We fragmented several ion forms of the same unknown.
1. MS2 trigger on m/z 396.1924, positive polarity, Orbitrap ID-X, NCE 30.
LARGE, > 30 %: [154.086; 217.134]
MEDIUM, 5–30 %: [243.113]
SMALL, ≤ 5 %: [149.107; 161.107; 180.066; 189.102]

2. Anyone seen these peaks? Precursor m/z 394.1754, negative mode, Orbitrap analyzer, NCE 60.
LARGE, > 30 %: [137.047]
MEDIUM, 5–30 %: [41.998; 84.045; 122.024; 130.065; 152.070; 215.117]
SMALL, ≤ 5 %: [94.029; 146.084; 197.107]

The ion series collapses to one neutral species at 395.1851 from 396.1924 as [M+H]+, 395.1827 from 394.1754 as [M-H]-.
Question: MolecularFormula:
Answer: C22H25N3O4
Question: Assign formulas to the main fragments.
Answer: from the [M-H]- precursor, 215.117 C13H15N2O-; 152.070 C8H10NO2-; 137.047 C7H7NO2-; 130.065 C9H8N-; 84.045 C4H6NO-
Question: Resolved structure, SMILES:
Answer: COc1cc(NC(=O)Nc2ccc3c(c2)CCCN3C(=O)C2CC2)cc(OC)c1
